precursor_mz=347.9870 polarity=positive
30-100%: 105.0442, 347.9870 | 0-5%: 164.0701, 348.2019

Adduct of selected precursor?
[M+H]+
Formulas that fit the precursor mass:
C14H7Cl2N5S (-0.6 ppm), C7H14ClF3NO3PS2 (+1.1 ppm), C10H7F5NO3PS (-2.1 ppm), C12H5F3NO6P (-2.7 ppm); 52 CHNOPSFCl formulas within 5 ppm
Give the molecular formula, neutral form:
C14H7Cl2N5S
What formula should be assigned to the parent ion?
C14H8Cl2N5S+
Compound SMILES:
Clc1ccc(-c2nn3c(-c4ccncc4)nnc3s2)c(Cl)c1
MS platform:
Orbitrap ID-X
Which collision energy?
stepped or merged NCE 20/45/60
